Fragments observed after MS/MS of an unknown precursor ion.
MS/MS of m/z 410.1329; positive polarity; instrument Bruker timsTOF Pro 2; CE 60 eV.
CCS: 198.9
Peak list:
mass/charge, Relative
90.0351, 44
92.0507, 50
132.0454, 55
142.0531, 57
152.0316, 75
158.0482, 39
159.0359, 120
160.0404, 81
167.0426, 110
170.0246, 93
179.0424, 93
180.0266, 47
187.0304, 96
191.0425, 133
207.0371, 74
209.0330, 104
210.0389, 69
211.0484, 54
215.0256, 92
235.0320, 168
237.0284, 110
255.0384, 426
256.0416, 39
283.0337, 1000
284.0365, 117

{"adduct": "[M+H]+", "formula": "C19H18F3N3O4", "groups": "carboxylic acid; amide; benzene ring; pyrrolidine; pyrazole; trifluoromethyl", "smiles": "O=C(O)c1cnn(-c2ccc(C(=O)N3CCC4(CCOC4)C3)cc2)c1C(F)(F)F"}
